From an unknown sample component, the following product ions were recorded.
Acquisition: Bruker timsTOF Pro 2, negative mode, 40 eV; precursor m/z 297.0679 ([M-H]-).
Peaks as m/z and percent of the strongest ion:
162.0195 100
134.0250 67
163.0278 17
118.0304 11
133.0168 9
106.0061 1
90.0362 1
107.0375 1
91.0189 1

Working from [M-H]-: M = 297.0679 + 1.0073 = 298.0752 Da.
formula_candidates=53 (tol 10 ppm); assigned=C16H11FN2O3; error=-0.7 ppm; rdbe=12
Given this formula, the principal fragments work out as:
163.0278 C8H5NO3-, loss of C8H5FN
162.0195 C8H4NO3-, loss of C8H6FN
134.0250 C7H4NO2-, loss of C9H6FNO
133.0168 C7H3NO2-, loss of C9H7FNO
Interpreted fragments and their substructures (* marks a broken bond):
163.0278 *Oc1cccc2c1NC(=O)CO2
162.0195 *Oc1cccc2c1NC(=O)CO2
Everything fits N#Cc1cc(COc2cccc3c2NC(=O)CO3)ccc1F, a C16H11FN2O3 molecule.
